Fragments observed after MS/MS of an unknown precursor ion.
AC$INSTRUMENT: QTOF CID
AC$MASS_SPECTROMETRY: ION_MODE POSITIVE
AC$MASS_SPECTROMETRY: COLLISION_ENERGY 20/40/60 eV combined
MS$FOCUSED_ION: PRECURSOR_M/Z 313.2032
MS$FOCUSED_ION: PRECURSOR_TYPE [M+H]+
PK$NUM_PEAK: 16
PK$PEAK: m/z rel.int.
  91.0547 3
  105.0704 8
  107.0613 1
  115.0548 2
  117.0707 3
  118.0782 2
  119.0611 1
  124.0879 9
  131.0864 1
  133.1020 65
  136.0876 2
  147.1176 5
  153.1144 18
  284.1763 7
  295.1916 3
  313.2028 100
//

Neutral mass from [M+H]+: 313.2032 - 1.0073 = 312.1959 Da.
Of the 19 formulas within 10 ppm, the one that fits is C18H24N4O (+2.9 ppm, RDBE 9).
The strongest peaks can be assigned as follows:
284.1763 C17H22N3O+, loss of CH3N
153.1144 C7H13N4+, loss of C11H12O
133.1020 C10H13+, loss of C8H12N4O
124.0879 C6H10N3+, loss of C12H15NO
117.0707 C9H9+, loss of C9H16N4O
105.0704 C8H9+, loss of C10H16N4O
91.0547 C7H7+, loss of C11H18N4O; benzyl/tropylium
Fragment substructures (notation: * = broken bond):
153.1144 *Nc1cn[nH]c1C1CCNC1
133.1020 *Cc1c(C)cc(C)cc1C
117.0707 *c1c(C)cc(C)cc1C
Identified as Cc1cc(C)c(CC(=O)Nc2cn[nH]c2C2CCNC2)c(C)c1 (molecular formula C18H24N4O).
